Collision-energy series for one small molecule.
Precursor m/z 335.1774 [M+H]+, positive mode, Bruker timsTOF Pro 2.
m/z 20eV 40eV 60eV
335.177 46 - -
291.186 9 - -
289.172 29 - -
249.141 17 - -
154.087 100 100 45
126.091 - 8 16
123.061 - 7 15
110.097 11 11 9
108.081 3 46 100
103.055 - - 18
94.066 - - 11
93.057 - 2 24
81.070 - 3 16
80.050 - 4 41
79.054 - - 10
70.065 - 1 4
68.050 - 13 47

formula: C18H23FN2O3
smiles: CN(CCc1ccc(F)cc1)C(=O)C1CCC(C(=O)O)N1C1CC1
name: 1-cyclopropyl-5-{[2-(4-fluorophenyl)ethyl](methyl)carbamoyl}pyrrolidine-2-carboxylic acid
